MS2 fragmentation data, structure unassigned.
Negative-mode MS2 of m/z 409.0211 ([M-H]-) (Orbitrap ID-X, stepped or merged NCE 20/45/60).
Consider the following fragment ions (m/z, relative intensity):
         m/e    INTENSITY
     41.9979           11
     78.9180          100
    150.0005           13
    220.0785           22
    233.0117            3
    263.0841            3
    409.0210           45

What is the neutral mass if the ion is [M-H]-? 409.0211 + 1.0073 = 410.0284 Da.
The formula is C17H19BrN2O3S (-3.9 ppm, RDBE 9).
Product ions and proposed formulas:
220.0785 C12H14NOS-, loss of C5H4BrNO2
78.9180 Br-, loss of C17H18N2O3S; bromide
41.9979 CNO-, loss of C16H18BrNO2S; cyanate
Parts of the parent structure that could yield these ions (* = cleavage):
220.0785 *c1sc2c(c1C(N)=O)CCC(CCC)C2
Name: 5-bromo-N-(3-carbamoyl-6-propyl-4,5,6,7-tetrahydro-1-benzothiophen-2-yl)furan-2-carboxamide; Formula: C17H19BrN2O3S; SMILES: CCCC1CCc2c(sc(NC(=O)c3ccc(Br)o3)c2C(N)=O)C1
